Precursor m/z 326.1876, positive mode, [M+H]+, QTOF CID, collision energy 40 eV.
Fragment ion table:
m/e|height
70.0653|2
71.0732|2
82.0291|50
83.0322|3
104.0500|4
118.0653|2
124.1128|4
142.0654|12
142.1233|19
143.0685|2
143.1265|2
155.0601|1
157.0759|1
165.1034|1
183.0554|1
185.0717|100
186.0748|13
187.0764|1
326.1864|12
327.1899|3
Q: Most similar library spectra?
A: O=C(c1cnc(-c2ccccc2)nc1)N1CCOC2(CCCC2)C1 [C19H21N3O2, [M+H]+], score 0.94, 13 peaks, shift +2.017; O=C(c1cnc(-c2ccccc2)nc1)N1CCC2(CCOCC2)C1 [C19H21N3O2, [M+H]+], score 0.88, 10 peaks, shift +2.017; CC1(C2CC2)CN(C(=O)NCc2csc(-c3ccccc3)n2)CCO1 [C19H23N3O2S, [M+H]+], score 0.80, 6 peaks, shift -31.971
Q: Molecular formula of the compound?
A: C19H23N3O2
Q: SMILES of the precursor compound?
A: CC1(C)CN(C(=O)c2cnc(-c3ccccc3)nc2)CC(C)(C)O1
